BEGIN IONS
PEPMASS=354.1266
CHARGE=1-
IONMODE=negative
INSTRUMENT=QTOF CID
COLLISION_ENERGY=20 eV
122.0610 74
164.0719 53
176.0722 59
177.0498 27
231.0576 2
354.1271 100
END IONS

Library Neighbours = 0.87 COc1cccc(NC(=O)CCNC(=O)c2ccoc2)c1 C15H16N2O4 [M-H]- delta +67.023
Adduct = [M-H]-
Neutral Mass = 355.1332
Candidate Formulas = C19H18FN3O3 (+1.8 ppm), C7H18F5N9S (+3.6 ppm), C11H23ClFN7OS (-5.2 ppm), C9H19ClF5N7 (+7.9 ppm), C18H26ClNO2S (-9.6 ppm); 74 CHNOPSFCl formulas within 10 ppm
Formula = C19H18FN3O3
Smiles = Cc1ccc(NC(=O)CCCc2nc(-c3ccc(F)cc3)no2)c(O)c1
